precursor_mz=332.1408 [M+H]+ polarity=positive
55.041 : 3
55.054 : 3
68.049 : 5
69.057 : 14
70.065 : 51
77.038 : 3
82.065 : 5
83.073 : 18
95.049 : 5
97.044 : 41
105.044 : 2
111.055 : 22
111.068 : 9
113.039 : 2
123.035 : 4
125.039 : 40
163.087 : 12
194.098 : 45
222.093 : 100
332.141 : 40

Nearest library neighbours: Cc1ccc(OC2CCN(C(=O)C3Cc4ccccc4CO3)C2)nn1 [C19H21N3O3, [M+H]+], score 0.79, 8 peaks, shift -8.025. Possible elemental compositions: C17H18FN3O3 (+0.9 ppm), C12H22ClN7S (-3.2 ppm), C20H17N3O2 (+4.4 ppm); 28 CHNOPSFCl formulas within 5 ppm. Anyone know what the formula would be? C17H18FN3O3. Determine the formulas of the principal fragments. 222.093 C12H13FNO2+; 194.098 C11H13FNO+; 125.039 C7H6FO+; 97.044 C6H6F+; 70.065 C4H8N+. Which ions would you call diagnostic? 70.065 = pyrrolinium (proline/pyrrolidine immonium). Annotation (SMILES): Cc1ccc(OC2CCN(C(=O)COc3ccccc3F)C2)nn1. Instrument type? Orbitrap ID-X. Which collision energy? merged NCE 15/20/60.
